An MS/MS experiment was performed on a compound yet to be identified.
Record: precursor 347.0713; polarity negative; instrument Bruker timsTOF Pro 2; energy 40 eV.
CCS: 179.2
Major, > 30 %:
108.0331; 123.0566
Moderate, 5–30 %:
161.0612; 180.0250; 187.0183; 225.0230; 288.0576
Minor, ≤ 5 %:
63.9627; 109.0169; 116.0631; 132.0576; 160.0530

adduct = [M-H]-
formula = C16H16N2O5S
rdbe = 10
groups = carboxylic acid; methoxy; aniline nitrogen; sulfonamide; benzene ring; pyridine
smiles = COc1ccc(NS(=O)(=O)c2cc(C(=O)O)cc3c2CCC3)cn1
